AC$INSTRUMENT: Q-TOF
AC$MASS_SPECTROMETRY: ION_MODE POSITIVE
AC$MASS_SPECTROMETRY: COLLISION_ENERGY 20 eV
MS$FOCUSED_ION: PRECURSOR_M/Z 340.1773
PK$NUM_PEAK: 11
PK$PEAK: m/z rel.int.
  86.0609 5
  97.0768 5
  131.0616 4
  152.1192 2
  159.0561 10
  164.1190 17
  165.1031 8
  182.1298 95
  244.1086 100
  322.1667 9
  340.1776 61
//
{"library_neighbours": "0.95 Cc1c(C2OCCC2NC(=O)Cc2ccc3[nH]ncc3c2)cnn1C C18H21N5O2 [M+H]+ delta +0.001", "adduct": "[M+H]+", "neutral_mass": "339.1695", "candidate_formulas": "C15H30FNO2S2 (-0.5 ppm), C12H27Cl2N7 (-1.4 ppm), C18H21N5O2 (+1.5 ppm), C15H25N5O2S (-8.5 ppm); 34 CHNOPSFCl formulas within 10 ppm", "formula": "C18H21N5O2", "precursor_ion": "C18H22N5O2+", "fragments": "244.1086 C13H14N3O2+; 182.1298 C9H16N3O+; 164.1190 C9H14N3+", "groups": "amide; benzene ring; pyrazole", "smiles": "Cc1c(C2OCCC2NC(=O)Cc2ccc3cn[nH]c3c2)cnn1C"}
